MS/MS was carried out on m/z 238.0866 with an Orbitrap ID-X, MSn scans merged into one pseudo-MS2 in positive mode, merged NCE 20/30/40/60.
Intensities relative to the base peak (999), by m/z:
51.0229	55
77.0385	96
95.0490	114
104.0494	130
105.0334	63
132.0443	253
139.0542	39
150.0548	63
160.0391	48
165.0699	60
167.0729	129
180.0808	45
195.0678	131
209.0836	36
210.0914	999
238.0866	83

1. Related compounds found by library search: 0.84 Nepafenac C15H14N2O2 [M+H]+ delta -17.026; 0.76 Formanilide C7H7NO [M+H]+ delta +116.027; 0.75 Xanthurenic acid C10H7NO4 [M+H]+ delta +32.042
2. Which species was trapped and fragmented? [M+H-H2O]+
3. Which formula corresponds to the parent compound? C15H13NO3
4. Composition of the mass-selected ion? C15H12NO2+
5. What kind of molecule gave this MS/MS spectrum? Benzophenones
6. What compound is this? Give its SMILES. Nc1c(CC(=O)O)cccc1C(=O)c1ccccc1
7. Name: Amfenac
